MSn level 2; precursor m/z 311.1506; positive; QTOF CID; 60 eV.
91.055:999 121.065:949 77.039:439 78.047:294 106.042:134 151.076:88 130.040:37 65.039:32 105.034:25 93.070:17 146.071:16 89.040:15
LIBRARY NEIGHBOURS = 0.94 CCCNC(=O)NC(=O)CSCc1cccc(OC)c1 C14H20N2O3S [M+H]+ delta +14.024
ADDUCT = [M+H]+
NEUTRAL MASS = 310.1430
FORMULA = C17H18N4O2
GROUPS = methoxy; benzene ring; pyridine
SMILES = c1cc2nccnc2nc1N(C)Cc1ccc(OC)cc1OC
NAME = N-[(2,4-dimethoxyphenyl)methyl]-N-methylpyrido[2,3-b]pyrazin-6-amine
